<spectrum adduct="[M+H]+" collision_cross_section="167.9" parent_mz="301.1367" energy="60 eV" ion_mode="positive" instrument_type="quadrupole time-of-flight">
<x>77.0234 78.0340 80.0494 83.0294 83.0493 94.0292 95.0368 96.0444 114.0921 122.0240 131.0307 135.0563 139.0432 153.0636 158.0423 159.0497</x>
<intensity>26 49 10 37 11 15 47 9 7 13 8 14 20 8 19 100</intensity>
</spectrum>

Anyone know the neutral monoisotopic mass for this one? 300.1285. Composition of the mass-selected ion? C14H19F2N2O3+. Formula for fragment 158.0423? C7H6F2NO+. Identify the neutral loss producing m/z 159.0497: C7H12NO2. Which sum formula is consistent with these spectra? C14H18F2N2O3. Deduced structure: CN(CC1CCCO1)C(=O)c1ccnc(OCC(F)F)c1.
